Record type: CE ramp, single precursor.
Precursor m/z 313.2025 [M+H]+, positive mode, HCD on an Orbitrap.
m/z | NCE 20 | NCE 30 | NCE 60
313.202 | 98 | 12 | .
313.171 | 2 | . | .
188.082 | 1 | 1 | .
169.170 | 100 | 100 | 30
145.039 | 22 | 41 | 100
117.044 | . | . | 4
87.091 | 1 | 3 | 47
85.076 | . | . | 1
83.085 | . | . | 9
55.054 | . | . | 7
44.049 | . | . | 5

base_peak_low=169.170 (C10H21N2+); base_peak_high=145.039 (C8H5N2O+)
Q: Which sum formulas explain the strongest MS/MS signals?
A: 169.170 C10H21N2+, 145.039 C8H5N2O+, 87.091 C4H11N2+
Q: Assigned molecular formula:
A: C18H24N4O
Q: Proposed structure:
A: O=C(c1c[nH]c2ncccc12)N1CCN(C2CCCCC2)CC1
Q: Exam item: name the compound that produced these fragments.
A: 1-CYCLOHEXYL-4-{1H-PYRROLO[2,3-B]PYRIDINE-3-CARBONYL}PIPERAZINE
